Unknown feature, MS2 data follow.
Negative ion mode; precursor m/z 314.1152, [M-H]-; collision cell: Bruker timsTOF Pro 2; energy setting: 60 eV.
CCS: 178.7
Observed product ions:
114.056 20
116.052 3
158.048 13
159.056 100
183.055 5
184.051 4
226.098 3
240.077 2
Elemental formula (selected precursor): C16H16N3O4-. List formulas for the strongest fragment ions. 184.051 C10H6N3O-; 183.055 C11H7N2O-; 159.056 C9H7N2O-; 158.048 C9H6N2O-; 114.056 C5H8NO2-. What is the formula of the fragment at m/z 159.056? C9H7N2O-. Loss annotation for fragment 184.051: C6H10O3. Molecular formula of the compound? C16H17N3O4. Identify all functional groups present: carboxylic acid; amide; benzene ring; pyrrolidine; pyrimidine. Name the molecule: (2R)-1-[2-(8-methyl-4-oxo-3,4-dihydroquinazolin-3-yl)acetyl]pyrrolidine-2-carboxylic acid. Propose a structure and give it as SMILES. Cc1cccc2c(=O)n(CC(=O)N3CCCC3C(=O)O)cnc12.
